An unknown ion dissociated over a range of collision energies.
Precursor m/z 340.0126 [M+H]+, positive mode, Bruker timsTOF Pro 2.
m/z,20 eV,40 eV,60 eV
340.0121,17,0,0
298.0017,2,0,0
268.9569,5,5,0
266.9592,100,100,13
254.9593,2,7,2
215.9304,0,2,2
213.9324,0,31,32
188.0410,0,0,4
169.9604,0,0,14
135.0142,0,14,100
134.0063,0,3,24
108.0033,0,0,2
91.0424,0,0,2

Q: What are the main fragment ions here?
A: 266.9592 C10H8BrN2S+
Q: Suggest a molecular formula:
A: C13H14BrN3OS
Q: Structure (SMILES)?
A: CC(=O)N(C)CCc1nc(-c2ccc(Br)cn2)cs1
